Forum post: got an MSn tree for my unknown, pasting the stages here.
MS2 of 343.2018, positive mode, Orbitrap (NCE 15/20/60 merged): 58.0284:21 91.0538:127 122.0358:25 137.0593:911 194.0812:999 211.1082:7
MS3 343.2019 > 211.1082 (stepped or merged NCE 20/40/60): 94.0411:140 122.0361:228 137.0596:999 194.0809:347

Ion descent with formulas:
C20H27N2O3+ -(C10H12)-> C10H15N2O3+
Which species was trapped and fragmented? [M+H]+
Best-fit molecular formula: C20H26N2O3
Structure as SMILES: CCCC(NCc1ccc(OCC(N)=O)c(OC)c1)c1ccccc1
Which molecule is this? 2-(2-methoxy-4-{[(1-phenylbutyl)amino]methyl}phenoxy)acetamide
